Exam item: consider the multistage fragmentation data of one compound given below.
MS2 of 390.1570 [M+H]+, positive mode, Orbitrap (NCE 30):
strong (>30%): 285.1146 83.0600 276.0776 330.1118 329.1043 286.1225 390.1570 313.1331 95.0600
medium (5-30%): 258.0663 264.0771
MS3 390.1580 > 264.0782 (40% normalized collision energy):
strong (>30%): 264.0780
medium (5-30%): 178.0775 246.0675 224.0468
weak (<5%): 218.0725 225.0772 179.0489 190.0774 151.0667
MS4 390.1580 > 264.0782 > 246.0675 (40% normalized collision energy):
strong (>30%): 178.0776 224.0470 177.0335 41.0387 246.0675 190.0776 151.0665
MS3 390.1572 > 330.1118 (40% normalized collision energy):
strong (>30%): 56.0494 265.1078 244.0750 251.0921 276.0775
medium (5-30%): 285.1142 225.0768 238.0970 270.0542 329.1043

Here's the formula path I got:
C18H21FN5O4+ -(C6H10N2O)-> C12H11FN3O3+ -(H2O)-> C12H9FN3O2+
Question: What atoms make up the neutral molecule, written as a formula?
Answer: C18H20FN5O4
Question: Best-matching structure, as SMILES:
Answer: C1CC1n1cc(C(=O)O)c(=O)c2cc(F)c(N3CC(=NOC)C(CN)C3)nc21
Question: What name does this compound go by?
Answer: Gemifloxacin
